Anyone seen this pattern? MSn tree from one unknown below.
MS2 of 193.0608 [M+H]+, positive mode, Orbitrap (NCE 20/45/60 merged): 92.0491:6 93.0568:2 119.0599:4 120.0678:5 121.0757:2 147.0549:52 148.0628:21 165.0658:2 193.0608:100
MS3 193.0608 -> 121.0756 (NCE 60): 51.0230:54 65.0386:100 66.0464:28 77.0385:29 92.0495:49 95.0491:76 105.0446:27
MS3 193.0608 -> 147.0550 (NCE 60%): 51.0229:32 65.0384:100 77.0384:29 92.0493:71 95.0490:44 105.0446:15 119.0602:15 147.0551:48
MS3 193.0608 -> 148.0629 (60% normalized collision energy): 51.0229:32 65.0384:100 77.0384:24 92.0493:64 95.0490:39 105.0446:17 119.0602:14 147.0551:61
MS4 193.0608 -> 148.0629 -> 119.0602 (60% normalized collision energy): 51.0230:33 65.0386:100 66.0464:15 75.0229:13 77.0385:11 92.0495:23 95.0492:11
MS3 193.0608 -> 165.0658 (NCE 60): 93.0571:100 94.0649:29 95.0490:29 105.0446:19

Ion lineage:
C9H9N2O3+ -(C2O3)-> C7H9N2+
C9H9N2O3+ -(CH2O2)-> C8H7N2O+
C9H9N2O3+ -(CHO2)-> C8H8N2O+ -(CHO)-> C7H7N2+
C9H9N2O3+ -(CO)-> C8H9N2O2+
formula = C9H8N2O3
smiles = c1cc2[nH]c(=O)[nH]c2cc1CC(=O)O
